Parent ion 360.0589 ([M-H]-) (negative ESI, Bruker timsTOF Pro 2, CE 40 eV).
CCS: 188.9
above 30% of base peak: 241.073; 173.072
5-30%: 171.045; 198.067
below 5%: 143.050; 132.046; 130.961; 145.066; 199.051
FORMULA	C15H15N5O2S2
SMILES	CCSc1nnc(NC(=O)c2cc(-c3cc(C)ccc3O)n[nH]2)s1
